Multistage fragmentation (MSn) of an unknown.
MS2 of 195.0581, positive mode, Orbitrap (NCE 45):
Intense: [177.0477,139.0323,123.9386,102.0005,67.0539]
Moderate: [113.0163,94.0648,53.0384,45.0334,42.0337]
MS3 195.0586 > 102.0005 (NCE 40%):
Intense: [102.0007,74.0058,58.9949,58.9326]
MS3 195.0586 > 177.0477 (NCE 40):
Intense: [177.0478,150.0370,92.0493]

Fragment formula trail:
C9H11N2OS+ -(H2O)-> C9H9N2S+
- Which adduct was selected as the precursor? [M+H-H2O]+
- Give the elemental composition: C9H12N2O2S
- Structure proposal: O=C(O)C1CCCN(c2nccs2)C1
